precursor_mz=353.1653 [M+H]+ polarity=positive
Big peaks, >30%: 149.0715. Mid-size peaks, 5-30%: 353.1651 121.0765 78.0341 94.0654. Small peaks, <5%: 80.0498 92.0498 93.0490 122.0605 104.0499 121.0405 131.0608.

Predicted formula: C16H24N4O3S. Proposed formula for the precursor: C16H25N4O3S+. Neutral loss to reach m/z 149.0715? C8H16N2O2S. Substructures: amide; sulfonamide; pyridine. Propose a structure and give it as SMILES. CN(C)c1ncccc1C(=O)N1CC(S(=O)(=O)NC2CCCC2)C1. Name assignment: N-cyclopentyl-1-[2-(dimethylamino)pyridine-3-carbonyl]azetidine-3-sulfonamide. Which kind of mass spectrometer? Bruker timsTOF Pro 2. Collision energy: stepped 20/40/60 eV. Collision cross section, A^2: 188.3.
